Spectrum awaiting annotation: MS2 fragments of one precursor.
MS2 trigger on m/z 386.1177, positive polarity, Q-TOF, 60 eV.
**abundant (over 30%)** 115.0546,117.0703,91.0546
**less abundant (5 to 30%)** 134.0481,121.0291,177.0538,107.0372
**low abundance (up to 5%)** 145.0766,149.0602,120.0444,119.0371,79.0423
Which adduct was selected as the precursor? [M+H]+. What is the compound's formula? C19H19N3O4S. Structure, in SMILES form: O=S(=O)(Nc1nnc(-c2ccc(OCC)cc2)o1)c1ccc2c(c1)CCC2.
